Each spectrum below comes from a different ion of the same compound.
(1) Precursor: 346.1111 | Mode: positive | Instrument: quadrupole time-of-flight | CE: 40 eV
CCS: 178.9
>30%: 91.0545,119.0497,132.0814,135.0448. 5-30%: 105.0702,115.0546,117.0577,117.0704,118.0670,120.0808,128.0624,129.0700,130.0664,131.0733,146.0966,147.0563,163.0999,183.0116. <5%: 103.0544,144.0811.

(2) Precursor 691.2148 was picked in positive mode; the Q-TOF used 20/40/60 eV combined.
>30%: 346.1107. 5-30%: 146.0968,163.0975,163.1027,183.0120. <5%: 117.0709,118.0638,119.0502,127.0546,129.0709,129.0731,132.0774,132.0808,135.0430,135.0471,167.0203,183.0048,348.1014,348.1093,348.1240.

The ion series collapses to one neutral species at 345.1038 from 346.1111 as [M+H]+; 345.1038 from 691.2148 as [2M+H]+.
1. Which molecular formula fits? C18H19NO4S
2. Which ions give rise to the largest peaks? from the [2M+H]+ precursor, 346.1107 C18H20NO4S+; 183.0120 C8H7O3S+; 146.0968 C10H12N+; 129.0709 C10H9+; 117.0709 C9H9+
3. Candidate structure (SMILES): C1CN(S(=O)(=O)c2ccc3c(c2)CCO3)CC(c2ccccc2)O1
4. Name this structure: 4-(2,3-dihydro-1-benzofuran-5-sulfonyl)-2-phenylmorpholine
